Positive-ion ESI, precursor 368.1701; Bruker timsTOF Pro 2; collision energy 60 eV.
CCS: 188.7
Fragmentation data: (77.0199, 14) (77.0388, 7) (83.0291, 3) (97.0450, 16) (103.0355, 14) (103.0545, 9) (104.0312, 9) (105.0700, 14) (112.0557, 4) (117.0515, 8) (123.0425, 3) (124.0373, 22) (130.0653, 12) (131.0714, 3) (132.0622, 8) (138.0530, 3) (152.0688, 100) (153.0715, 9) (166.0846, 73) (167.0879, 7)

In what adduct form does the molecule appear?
[M+H]+
MolecularFormula:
C17H20F3N5O
Write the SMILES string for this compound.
Cc1ccc(Cc2nnn(CC(=O)N3CCCC(C(F)(F)F)C3)n2)cc1
